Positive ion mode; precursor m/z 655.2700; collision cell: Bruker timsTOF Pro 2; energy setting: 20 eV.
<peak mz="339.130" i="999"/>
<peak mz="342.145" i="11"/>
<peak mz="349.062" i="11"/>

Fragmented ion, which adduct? [2M+Na]+. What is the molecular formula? C15H19F3N2O2. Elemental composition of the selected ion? C30H38F6N4NaO4+. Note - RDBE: 6.
